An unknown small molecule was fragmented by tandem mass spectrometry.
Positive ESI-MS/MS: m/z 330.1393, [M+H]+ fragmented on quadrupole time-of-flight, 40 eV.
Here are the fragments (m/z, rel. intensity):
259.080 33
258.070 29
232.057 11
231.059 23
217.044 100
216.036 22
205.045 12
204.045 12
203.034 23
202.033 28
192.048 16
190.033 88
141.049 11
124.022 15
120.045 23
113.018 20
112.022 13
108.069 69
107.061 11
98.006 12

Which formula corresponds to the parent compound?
C16H19N5OS
Functional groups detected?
primary amine; benzene ring; thiazole
Inferred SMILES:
CCCOc1ccccc1-c1nc(-c2cn(CCN)nn2)cs1
